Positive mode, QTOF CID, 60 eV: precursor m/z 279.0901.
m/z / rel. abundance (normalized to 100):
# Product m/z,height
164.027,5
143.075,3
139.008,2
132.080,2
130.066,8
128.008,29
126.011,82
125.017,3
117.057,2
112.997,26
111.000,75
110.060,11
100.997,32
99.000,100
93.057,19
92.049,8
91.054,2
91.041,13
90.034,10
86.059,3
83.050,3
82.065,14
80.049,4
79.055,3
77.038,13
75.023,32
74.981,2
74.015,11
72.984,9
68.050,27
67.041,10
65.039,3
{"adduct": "[M+H]+", "formula": "C14H15ClN2O2", "smiles": "Cc1noc(C)c1CCC(=O)Nc1ccc(Cl)cc1"}
